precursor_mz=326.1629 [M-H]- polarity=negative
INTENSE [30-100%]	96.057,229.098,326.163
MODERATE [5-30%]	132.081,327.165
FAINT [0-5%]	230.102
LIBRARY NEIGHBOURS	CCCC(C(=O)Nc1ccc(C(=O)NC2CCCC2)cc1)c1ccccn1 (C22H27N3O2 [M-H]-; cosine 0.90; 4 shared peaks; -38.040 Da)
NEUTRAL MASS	327.1695
FORMULA	C17H21N5O2
SMILES	Cc1ccc(CN2CCC(NC(=O)Cc3cnnn3C)C2=O)cc1
INSTRUMENT	Bruker timsTOF Pro 2
COLLISION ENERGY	20 eV
CCS	181.4
